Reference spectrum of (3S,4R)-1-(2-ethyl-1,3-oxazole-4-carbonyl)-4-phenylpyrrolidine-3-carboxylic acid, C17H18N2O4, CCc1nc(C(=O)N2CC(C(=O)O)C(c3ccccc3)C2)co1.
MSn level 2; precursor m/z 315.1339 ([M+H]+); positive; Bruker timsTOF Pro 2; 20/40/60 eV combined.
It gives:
MAJOR (above 30% of base peak): m/z 124.040 297.124 315.134
MODERATE (5-30%): m/z 96.045 129.070 145.065 153.066
MINOR (below 5%): m/z 117.070 127.055 128.062 141.066 142.050 157.065 174.092 269.129
